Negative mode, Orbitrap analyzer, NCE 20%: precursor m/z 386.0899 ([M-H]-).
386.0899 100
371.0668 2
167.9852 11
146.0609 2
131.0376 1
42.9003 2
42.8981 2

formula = C19H18ClN3O4
smiles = CCNC(=O)c1[nH]nc(-c2cc(Cl)c(O)cc2O)c1-c1ccc(OC)cc1
